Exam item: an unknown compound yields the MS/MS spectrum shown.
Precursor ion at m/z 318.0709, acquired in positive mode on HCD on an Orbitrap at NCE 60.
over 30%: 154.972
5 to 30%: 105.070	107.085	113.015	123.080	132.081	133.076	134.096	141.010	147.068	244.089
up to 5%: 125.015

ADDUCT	[M+H]+
NEUTRAL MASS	317.0641
PRECURSOR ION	C17H17ClNOS+
FRAGMENTS	244.089 C15H15ClN+; 154.972 C7H4ClS+; 134.096 C9H12N+; 132.081 C9H10N+; 105.070 C8H9+
DIAGNOSTIC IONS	125.015 = chlorobenzyl
FORMULA	C17H16ClNOS
RDBE	10
GROUPS	lactam, thioether, benzene ring, aryl chloride
SMILES	Cc1cc(C)cc(N2C(=O)CSC2c2ccccc2Cl)c1
